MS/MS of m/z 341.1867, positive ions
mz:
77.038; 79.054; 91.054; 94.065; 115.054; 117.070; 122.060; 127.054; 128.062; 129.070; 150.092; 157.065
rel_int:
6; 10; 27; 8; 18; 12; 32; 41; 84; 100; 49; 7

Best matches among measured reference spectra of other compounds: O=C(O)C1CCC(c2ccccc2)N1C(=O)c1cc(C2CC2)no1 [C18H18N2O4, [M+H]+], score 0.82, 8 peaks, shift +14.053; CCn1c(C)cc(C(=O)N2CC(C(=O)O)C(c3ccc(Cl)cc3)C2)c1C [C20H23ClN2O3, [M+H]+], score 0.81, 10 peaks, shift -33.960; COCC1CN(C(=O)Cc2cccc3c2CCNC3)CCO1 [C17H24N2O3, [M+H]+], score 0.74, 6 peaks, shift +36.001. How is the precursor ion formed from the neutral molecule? [M+H]+. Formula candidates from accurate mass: C14H30Cl2N4O (-0.7 ppm), C20H24N2O3 (+2.1 ppm), C17H31ClF2S (-2.6 ppm), C10H22F6N6 (-4.7 ppm), C18H21FN6 (-5.1 ppm); 41 CHNOPSFCl formulas within 10 ppm. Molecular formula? C20H24N2O3. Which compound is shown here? rac-(3R,4R)-1-(1-ethyl-2,5-dimethyl-1H-pyrrole-3-carbonyl)-4-phenylpyrrolidine-3-carboxylic acid. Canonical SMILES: CCn1c(C)cc(C(=O)N2CC(C(=O)O)C(c3ccccc3)C2)c1C. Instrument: Bruker timsTOF Pro 2. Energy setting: 60 eV. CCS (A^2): 184.9.
